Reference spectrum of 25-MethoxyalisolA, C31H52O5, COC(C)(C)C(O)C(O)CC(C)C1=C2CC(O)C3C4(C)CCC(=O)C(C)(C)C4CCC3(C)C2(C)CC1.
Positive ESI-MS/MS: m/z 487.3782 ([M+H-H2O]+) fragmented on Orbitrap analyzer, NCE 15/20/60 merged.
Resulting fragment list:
strong (>30%): 383.295 [C26H39O2+] 365.283 [C26H37O+] 145.049 121.100 [C9H13+] 107.085 [C8H11+] 85.028 [C4H5O2+]
